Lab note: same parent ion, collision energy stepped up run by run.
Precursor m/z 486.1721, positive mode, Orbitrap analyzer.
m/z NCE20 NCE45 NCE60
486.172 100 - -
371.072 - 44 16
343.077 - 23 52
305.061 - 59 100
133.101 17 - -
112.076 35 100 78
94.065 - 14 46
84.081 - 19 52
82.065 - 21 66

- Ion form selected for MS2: [M+H]+
- Composition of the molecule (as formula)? C24H25ClFN5O3
- Predicted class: Benzodiazines
- Identify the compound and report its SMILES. c12cc(NC(=O)C=CCN(C)C)c(OC3CCOC3)cc1ncnc2Nc1ccc(F)c(Cl)c1
- Compound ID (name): Afatinib
